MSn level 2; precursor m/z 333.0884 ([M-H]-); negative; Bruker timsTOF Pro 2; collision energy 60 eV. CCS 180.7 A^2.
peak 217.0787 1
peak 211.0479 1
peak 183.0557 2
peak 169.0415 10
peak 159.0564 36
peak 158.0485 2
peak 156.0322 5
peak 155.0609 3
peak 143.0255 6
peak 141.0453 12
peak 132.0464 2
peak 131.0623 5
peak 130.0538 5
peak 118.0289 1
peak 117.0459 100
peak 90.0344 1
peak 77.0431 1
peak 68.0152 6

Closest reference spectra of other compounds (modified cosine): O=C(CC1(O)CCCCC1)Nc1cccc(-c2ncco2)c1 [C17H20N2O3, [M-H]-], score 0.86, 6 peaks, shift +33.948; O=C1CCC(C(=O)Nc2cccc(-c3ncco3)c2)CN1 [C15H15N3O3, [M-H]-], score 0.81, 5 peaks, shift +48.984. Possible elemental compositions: C19H20ClFS (-0.5 ppm), C19H14N2O4 (+1.0 ppm), C9H12F2N8O4 (+2.2 ppm), C16H18ClF3O2 (+2.8 ppm), C9H21ClFN4O4P (-4.9 ppm); 91 CHNOPSFCl formulas within 10 ppm. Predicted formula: C19H14N2O4. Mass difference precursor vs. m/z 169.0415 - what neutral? C9H8O3. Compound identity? N-[3-(1,3-oxazol-2-yl)phenyl]-1-oxo-3,4-dihydro-1H-2-benzopyran-3-carboxamide. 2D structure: O=C1OC(C(=O)Nc2cccc(-c3ncco3)c2)Cc2ccccc21.
